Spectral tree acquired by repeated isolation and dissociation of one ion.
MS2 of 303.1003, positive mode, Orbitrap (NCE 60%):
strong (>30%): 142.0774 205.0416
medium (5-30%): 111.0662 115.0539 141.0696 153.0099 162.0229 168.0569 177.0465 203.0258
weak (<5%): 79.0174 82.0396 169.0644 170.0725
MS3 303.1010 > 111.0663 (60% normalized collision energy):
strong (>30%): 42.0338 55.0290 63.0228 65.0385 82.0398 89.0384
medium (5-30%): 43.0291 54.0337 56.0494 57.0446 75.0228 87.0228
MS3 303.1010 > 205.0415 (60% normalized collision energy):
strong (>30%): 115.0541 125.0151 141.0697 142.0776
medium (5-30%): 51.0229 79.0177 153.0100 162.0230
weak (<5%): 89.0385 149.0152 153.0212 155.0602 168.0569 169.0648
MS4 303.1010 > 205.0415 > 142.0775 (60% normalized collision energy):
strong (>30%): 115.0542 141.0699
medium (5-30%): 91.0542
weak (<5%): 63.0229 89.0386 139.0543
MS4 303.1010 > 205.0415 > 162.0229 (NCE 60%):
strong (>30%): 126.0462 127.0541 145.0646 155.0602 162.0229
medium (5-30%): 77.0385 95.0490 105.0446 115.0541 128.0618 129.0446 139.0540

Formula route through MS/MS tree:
C15H16ClN4O+ -(C11H9ClO)-> C4H7N4+
C15H16ClN4O+ -(C3H6N4)-> C12H10ClO+ -(CClO)-> C11H10+
C15H16ClN4O+ -(C3H6N4)-> C12H10ClO+ -(C2H3O)-> C10H7Cl+
1. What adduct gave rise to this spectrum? [M+H]+
2. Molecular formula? C15H15ClN4O
3. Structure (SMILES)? n1[nH]c(C)nc1NCc1ccc(-c2cccc(Cl)c2C)o1
